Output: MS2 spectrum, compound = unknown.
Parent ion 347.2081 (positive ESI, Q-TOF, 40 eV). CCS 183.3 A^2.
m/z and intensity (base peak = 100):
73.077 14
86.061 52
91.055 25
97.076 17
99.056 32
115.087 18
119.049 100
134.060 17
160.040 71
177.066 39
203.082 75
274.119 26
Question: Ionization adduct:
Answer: [M+H]+
Question: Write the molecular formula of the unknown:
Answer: C18H26N4O3
Question: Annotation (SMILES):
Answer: CCC(C)NC(=O)c1cccc(CNC(=O)N2CCNC(=O)CC2)c1
